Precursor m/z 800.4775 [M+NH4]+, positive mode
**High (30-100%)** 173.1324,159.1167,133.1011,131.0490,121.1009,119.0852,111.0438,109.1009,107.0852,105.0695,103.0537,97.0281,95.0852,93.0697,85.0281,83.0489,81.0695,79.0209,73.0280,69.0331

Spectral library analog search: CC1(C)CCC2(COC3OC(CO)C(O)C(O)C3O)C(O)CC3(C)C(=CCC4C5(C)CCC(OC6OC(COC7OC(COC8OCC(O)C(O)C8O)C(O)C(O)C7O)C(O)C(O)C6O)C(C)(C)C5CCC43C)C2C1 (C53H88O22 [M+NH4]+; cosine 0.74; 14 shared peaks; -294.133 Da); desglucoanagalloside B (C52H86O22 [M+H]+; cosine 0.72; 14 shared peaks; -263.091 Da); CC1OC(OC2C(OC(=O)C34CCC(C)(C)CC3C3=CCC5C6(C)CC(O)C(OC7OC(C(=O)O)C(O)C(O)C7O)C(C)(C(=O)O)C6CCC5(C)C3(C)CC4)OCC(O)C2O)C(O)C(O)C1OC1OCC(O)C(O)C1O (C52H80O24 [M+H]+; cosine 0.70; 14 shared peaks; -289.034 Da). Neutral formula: C41H66O14. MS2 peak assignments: 111.0438 C6H7O2+, 107.0852 C8H11+, 95.0852 C7H11+. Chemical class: Steroids and steroid derivatives / Steroidal glycosides. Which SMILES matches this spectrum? C123CC(O)C4(C)C(C(C)CCC=C(C)C(=O)O)CC(O)C4(C)C1CCC1C(C)(C)C(OC4OCC(O)C(O)C4OC4OC(CO)C(O)C(O)C4O)CCC12C3. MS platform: Orbitrap ID-X. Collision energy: 60% (normalized).
